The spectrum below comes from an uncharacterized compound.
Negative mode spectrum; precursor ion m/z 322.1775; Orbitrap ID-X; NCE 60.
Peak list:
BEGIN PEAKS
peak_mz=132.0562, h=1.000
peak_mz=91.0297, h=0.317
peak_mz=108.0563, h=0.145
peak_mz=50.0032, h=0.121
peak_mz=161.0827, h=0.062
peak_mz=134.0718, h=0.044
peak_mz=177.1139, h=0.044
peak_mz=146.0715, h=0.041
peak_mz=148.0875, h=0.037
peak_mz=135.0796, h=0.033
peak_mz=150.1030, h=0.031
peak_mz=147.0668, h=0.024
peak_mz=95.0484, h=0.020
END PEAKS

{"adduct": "[M-H]-", "neutral_mass": "323.1858", "precursor_ion": "C17H20N7-", "fragments": "161.0827 C8H9N4-; 134.0718 C7H8N3-; 132.0562 C7H6N3-; 108.0563 C5H6N3-; 91.0297 C5H3N2-", "formula": "C17H21N7", "rdbe": "11", "groups": "tertiary amine, aniline nitrogen, nitrile, pyridine, pyrrolidine", "smiles": "Cc1nc(C2CN(C)CC23CN(c2ccc(C#N)c(C)n2)C3)n[nH]1"}
